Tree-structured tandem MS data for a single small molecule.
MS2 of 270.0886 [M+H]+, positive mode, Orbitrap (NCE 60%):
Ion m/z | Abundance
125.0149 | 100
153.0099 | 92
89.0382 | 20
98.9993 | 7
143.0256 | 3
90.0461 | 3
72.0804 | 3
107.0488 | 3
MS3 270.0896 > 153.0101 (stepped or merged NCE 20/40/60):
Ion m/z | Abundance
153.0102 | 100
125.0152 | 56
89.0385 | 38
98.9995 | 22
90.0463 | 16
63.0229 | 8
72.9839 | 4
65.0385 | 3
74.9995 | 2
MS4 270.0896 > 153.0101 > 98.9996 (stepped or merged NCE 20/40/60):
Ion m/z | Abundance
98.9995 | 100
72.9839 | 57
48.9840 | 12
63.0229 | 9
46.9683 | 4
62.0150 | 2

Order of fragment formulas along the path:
C13H17ClNO3+ -(C5H11NO2)-> C8H6ClO+ -(C3H2O)-> C5H4Cl+
Question: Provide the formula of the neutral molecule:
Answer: C13H16ClNO3
Question: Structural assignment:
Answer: CCC(C(=O)O)N(C)C(=O)c1ccc(C)cc1Cl
Question: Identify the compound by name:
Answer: 2-[1-(2-chloro-4-methylphenyl)-N-methylformamido]butanoic acid
